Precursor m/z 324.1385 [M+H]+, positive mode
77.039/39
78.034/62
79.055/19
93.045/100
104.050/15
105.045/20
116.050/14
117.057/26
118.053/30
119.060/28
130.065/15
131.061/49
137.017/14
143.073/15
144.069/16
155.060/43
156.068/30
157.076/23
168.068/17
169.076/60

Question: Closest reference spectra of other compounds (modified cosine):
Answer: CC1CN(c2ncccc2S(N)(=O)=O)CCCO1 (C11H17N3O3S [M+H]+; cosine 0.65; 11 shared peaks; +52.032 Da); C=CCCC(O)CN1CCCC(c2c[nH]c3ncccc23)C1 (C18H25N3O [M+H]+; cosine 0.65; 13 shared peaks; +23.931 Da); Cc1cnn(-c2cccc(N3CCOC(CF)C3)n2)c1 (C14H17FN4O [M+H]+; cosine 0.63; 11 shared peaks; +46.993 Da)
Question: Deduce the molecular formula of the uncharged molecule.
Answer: C15H21N3O3S
Question: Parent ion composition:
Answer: C15H22N3O3S+
Question: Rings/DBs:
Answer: 7
Question: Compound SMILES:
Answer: O=S(=O)(NCC1CC1)c1cccnc1N1CC2CC2(CO)C1
Question: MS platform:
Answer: Bruker timsTOF Pro 2
Question: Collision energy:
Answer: 60 eV
Question: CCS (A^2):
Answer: 176.4
